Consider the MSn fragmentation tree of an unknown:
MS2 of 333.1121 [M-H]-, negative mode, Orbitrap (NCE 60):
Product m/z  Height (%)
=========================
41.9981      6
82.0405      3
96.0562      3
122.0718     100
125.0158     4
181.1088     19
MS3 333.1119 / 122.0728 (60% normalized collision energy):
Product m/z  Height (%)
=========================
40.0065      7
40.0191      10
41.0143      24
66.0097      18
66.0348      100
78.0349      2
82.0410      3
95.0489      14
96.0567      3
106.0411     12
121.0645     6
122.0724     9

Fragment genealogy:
C16H18ClN4O2-, minus C10H10ClNO2 gives C6H8N3-
Best-fit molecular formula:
C16H19ClN4O2
Please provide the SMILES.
Cc1nc(C2CCC(CNC(=O)Cc3ccccc3Cl)O2)n[nH]1
